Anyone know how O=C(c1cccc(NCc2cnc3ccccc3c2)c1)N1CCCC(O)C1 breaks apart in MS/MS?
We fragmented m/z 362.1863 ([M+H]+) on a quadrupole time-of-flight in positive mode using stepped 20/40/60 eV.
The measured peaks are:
mz <- c(142.0654, 143.0728, 218.0957, 219.1039, 233.1075, 261.1026, 279.1133, 362.1867)
intensity <- c(82, 33, 16, 15, 23, 100, 9, 85)
